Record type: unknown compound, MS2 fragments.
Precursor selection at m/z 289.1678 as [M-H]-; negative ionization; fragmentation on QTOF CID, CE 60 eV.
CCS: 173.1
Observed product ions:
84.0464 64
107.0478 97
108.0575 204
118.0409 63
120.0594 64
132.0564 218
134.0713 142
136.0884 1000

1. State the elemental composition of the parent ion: C15H21N4O2-
2. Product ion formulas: 136.0884 C7H10N3-, 134.0713 C7H8N3-, 132.0564 C7H6N3-, 118.0409 C6H4N3-, 108.0575 C5H6N3-, 84.0464 C4H6NO-
3. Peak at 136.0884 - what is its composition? C7H10N3-
4. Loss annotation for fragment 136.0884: C8H11NO2
5. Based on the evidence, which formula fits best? C15H22N4O2
6. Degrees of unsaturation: 7
7. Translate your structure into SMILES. CC(=O)N1CCCC(C(=O)Nc2nccnc2C(C)C)C1
